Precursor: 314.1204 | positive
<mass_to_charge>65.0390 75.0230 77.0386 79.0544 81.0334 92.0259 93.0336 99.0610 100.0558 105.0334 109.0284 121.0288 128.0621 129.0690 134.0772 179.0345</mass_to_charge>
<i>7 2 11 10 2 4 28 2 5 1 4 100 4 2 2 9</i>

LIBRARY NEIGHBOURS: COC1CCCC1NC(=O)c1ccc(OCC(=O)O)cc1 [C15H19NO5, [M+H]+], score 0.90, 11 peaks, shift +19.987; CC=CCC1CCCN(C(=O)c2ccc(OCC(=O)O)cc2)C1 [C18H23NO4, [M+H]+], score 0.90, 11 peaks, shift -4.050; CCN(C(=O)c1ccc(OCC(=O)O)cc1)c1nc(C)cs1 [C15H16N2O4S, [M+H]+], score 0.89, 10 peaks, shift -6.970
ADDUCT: [M+H]+
NEUTRAL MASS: 313.1126
FORMULA: C15H17F2NO4
FRAGMENTS: 179.0345 C9H7O4+; 121.0288 C7H5O2+; 100.0558 C5H7FN+; 93.0336 C6H5O+; 92.0259 C6H4O+; 79.0544 C6H7+; 77.0386 C6H5+; 65.0390 C5H5+
RDBE: 7
GROUPS: carboxylic acid, amide, benzene ring, piperidine
SMILES: O=C(O)COc1ccc(C(=O)N2CCC(C(F)F)CC2)cc1
NAME: 2-{4-[4-(difluoromethyl)piperidine-1-carbonyl]phenoxy}acetic acid
INSTRUMENT: Bruker timsTOF Pro 2
COLLISION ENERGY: 60 eV
CCS: 173.4
